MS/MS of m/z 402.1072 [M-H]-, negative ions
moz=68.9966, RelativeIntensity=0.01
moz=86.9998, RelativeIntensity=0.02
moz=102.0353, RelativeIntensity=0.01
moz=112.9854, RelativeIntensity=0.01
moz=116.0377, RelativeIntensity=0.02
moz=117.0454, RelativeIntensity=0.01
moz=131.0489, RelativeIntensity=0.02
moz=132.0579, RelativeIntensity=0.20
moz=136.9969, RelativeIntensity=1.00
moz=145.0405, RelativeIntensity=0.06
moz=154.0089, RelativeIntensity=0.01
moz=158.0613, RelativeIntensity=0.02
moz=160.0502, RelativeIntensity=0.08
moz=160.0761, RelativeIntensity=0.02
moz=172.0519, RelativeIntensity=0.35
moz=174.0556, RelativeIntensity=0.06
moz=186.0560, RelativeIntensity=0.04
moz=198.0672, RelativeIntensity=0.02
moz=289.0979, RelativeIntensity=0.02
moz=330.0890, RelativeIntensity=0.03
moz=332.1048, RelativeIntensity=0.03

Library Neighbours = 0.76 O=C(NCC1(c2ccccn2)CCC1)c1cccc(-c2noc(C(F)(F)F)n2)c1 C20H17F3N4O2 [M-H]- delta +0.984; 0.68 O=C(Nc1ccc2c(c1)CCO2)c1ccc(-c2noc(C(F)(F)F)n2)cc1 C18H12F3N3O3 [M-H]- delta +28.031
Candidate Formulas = C20H16F3N3O3 (+0.2 ppm), C10H22F5N5O2S2 (+2.4 ppm), C17H26Cl2F3NS (+7.4 ppm), C19H24ClF2NO2S (-9.8 ppm); 167 CHNOPSFCl formulas within 10 ppm
Formula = C20H16F3N3O3
Rdbe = 13
Name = 4-(1-{3-[5-(trifluoromethyl)-1,2,4-oxadiazol-3-yl]benzoyl}pyrrolidin-2-yl)phenol
Smiles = O=C(c1cccc(-c2noc(C(F)(F)F)n2)c1)N1CCCC1c1ccc(O)cc1
Instrument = Bruker timsTOF Pro 2
Collision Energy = 40 eV
Ccs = 183.0
